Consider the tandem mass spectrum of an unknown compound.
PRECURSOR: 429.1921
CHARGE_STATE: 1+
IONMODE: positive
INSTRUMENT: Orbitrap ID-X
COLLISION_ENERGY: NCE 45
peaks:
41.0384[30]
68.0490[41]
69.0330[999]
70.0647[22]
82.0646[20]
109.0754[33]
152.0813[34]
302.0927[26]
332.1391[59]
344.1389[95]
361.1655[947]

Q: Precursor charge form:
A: [M+H]+
Q: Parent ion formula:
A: C25H25N4O3+
Q: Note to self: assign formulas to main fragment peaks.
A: 361.1655 C21H21N4O2+; 344.1389 C21H18N3O2+; 69.0330 C4H5O+
Q: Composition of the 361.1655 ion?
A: C21H21N4O2+
Q: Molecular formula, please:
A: C25H24N4O3
Q: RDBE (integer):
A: 16
Q: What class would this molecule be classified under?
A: Phenylbenzofurans
Q: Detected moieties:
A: amide; benzene ring; pyrrolidine; furan
Q: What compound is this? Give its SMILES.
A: O=C(C1CC1)N1CCC(Cc2n[nH]c(=O)n2-c2ccc(-c3ccc4occc4c3)cc2)C1
